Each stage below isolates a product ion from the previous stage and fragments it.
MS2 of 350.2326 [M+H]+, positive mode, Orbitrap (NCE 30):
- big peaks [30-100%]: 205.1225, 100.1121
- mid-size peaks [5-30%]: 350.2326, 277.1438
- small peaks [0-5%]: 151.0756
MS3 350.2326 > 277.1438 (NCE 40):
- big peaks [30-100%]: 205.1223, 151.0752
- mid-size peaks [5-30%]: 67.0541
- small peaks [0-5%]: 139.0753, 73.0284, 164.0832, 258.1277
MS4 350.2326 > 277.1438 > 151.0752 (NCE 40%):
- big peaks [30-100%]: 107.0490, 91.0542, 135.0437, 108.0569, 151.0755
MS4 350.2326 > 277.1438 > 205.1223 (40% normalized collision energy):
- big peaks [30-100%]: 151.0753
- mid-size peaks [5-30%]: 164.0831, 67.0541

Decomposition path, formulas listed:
C20H32NO4+ -(C4H11N)-> C16H21O4+ -(C7H10O2)-> C9H11O2+
C20H32NO4+ -(C4H11N)-> C16H21O4+ -(C3H4O2)-> C13H17O2+
What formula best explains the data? C20H31NO4
Structure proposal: CCN(CC)CCOC(=O)C1(c2ccc(OC)c(OC)c2)CCCC1
